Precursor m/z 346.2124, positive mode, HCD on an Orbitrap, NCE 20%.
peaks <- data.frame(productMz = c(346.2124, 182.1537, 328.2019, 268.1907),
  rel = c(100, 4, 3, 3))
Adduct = [M+H]+
Formula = C19H27N3O3
Fragments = 328.2019 C19H26N3O2+; 182.1537 C11H20NO+
Smiles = NC(=O)c1cccc(C(=O)NC2CCN(C3CCCCC3O)CC2)c1
